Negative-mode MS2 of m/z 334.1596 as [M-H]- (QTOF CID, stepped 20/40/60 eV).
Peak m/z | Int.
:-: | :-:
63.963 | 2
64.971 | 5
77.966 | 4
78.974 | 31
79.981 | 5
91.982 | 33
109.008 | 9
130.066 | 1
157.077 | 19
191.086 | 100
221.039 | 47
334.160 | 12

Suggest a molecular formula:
C17H25N3O2S
What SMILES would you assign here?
CN(C1CCCCC1)S(=O)(=O)NCCc1c[nH]c2ccccc12
